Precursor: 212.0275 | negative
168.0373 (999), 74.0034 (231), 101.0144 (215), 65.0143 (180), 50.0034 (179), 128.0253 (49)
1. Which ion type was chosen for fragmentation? [M-H]-
2. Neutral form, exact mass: 213.0350
3. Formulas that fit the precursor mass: C8H5F2N3O2 (-1.0 ppm), C5H12ClN3O2S (+4.2 ppm), C11H4FN3O (+4.4 ppm); 6 CHNOPSFCl formulas within 5 ppm
4. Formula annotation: C8H5F2N3O2
5. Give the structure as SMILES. O=C(O)c1cc2nc(C(F)F)ccn2n1
6. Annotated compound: 5-(DIFLUOROMETHYL)PYRAZOLO[1,5-A]PYRIMIDINE-2-CARBOXYLIC ACID
7. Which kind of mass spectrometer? Orbitrap ID-X, MSn scans merged into one pseudo-MS2
8. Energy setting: merged NCE 15/20/40/60
